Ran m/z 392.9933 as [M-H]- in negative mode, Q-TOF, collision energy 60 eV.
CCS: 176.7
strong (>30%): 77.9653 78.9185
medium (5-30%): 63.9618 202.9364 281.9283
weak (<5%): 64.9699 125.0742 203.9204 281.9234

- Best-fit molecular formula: C13H16BrFN2O4S
- Predicted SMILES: COc1cc(Br)c(F)cc1S(=O)(=O)NC1CCN(C)C(=O)C1
